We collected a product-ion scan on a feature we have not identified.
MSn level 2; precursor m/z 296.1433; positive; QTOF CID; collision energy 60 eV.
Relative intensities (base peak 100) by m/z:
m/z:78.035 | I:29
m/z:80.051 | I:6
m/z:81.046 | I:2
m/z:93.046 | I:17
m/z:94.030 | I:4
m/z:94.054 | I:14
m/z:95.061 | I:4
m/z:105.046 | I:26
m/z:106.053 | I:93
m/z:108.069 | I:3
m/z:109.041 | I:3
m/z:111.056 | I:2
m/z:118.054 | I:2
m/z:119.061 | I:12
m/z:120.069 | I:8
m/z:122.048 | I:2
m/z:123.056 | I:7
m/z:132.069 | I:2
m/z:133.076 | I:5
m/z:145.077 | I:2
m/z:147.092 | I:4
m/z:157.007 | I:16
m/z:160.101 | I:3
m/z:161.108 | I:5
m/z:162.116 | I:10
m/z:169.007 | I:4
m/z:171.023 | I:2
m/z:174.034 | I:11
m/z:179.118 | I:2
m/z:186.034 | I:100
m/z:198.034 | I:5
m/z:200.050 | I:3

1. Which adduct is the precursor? [M+H]+
2. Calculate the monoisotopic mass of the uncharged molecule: 295.1354
3. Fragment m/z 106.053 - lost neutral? C8H16NO2S
4. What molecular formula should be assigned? C14H21N3O2S
5. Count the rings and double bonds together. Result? 6
6. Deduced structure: CC1CCCN1c1ccc(S(=O)(=O)NCC2CC2)cn1
7. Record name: N-(cyclopropylmethyl)-6-(2-methylpyrrolidin-1-yl)pyridine-3-sulfonamide
